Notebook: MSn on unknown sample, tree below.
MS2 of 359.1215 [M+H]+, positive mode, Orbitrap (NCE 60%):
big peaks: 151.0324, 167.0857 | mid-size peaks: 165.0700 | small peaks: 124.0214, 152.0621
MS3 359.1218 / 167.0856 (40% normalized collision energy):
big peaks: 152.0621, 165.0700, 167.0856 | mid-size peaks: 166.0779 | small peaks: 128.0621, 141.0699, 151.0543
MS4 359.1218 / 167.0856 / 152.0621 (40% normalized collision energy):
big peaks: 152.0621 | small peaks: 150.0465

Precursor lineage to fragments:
C22H19N2OS+, minus C9H8N2OS gives C13H11+, minus CH3 gives C12H8+
Formula: C22H18N2OS
Name: IGS-1.76
Smiles: O=C(CC(c1ccccc1)c1ccccc1)Nc1nc2ccccc2s1
